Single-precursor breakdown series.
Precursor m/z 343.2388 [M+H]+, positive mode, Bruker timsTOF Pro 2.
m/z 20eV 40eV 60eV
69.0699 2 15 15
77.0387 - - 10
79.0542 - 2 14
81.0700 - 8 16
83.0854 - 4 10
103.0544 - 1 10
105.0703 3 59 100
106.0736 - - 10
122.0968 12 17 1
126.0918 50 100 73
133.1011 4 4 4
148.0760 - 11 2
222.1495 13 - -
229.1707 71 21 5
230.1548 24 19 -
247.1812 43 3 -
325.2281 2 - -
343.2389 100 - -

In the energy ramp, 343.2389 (C21H31N2O2+) starts as the base peak and 105.0703 (C8H9+) ends as it.
FRAGMENTS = 247.1812 C15H23N2O+, 230.1548 C15H20NO+, 229.1707 C15H21N2+, 222.1495 C13H20NO2+, 148.0760 C9H10NO+, 126.0918 C7H12NO+, 122.0968 C8H12N+, 105.0703 C8H9+
FORMULA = C21H30N2O2
SMILES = O=C(NCCc1ccccc1)C1CCC(NC(=O)C2CCCC2)CC1
NAME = 4-cyclopentaneamido-N-(2-phenylethyl)cyclohexane-1-carboxamide
